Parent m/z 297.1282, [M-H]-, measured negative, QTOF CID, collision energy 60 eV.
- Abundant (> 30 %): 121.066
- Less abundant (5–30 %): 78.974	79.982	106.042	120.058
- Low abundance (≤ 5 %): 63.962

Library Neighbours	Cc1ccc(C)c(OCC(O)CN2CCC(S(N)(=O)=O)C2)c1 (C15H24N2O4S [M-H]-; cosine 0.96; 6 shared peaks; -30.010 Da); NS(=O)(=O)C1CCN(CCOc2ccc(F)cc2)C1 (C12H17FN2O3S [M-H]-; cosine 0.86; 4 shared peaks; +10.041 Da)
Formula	C14H22N2O3S
Smiles	Cc1cc(C)cc(OCCN2CCC(S(N)(=O)=O)C2)c1
